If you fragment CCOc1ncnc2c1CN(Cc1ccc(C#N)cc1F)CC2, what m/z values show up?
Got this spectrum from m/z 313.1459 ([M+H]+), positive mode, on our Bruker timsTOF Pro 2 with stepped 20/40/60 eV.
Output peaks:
major, above 30% of base peak: 123.0557 [C6H7N2O+] / 134.0405 [C8H5FN+] / 151.0870 [C8H11N2O+] / 313.1459 [C17H18FN4O+]
moderate, 5-30%: 68.0498 [C4H6N+] / 95.0609 [C5H7N2+] / 96.0445 / 107.0298 [C7H4F+] / 163.0670 [C9H8FN2+]
minor, below 5%: 285.1137 [C15H14FN4O+]
Ion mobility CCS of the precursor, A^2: 179.2
